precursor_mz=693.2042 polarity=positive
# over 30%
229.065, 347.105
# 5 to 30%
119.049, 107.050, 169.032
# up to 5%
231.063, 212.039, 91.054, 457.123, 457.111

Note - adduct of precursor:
[2M+H]+
Give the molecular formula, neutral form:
C17H18N2O4S
functional_groups:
sulfone, urea, benzene ring
Write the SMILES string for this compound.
CS(=O)(=O)c1ccc(CNC(=O)NC2COc3ccccc32)cc1
Which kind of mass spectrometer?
Bruker timsTOF Pro 2
Which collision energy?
stepped 20/40/60 eV
CCS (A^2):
241.8
